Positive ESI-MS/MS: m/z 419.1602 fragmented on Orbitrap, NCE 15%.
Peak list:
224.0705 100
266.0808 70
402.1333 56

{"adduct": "[M+NH4]+", "formula": "C24H19NO5", "class": "Benzenoids / Phenol esters", "smiles": "CC(=O)Oc1ccc(C2(c3ccc(OC(C)=O)cc3)C(=O)Nc3ccccc32)cc1", "name": "Oxyphenisatin acetate"}
